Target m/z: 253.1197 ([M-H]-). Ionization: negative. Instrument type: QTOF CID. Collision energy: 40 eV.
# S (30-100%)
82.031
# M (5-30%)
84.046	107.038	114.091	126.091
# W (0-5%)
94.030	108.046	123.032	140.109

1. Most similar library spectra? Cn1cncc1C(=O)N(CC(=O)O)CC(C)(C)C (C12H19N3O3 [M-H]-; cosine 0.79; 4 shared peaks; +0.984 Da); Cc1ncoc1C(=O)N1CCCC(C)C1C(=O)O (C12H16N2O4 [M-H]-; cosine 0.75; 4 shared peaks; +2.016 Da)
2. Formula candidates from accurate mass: C12H18N2O4 (+1.3 ppm), C9H19FN2O5 (-3.2 ppm), C7H19ClN6O2 (+4.6 ppm), C10H23FN2S2 (-6.7 ppm), C11H21F2O2P (+8.9 ppm); 15 CHNOPSFCl formulas within 10 ppm
3. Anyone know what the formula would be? C12H18N2O4
4. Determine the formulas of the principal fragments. 126.091 C7H12NO-; 114.091 C6H12NO-; 84.046 C4H6NO-; 82.031 C4H4NO-
5. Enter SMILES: Cc1ncoc1C(=O)N(CC(=O)O)CC(C)(C)C
